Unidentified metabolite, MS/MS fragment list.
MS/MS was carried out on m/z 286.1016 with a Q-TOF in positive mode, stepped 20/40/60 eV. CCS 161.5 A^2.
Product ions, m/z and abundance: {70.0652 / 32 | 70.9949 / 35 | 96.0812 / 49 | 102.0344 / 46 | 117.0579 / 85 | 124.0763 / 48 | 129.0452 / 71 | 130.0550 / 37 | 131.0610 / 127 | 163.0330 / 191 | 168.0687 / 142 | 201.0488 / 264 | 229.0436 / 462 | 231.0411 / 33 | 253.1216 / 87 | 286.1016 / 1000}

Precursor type [M+H]+; M(neutral) = 286.1016 - 1.0073 = 285.0943 Da.
Accurate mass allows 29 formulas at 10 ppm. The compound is C15H15N3OS (+2.6 ppm, 10 rings plus double bonds).
Going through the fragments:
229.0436 C12H9N2OS+, loss of C3H7N
201.0488 C11H9N2S+, loss of C4H7NO
163.0330 C8H7N2S+, loss of C7H9NO
131.0610 C8H7N2+, loss of C7H9NOS
129.0452 C8H5N2+, loss of C7H11NOS
124.0763 C7H10NO+, loss of C8H6N2S
96.0812 C6H10N+, loss of C9H6N2OS
Fragmentation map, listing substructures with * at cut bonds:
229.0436 *CCC(Sc1nncc2ccccc12)C(*)=O
201.0488 *CCC(*)Sc1nncc2ccccc12
163.0330 *Sc1nncc2ccccc12
131.0610 *c1nncc2ccccc12
Formula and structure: C15H15N3OS; C1CC(Sc2nncc3ccccc23)C(=O)N1C1CC1
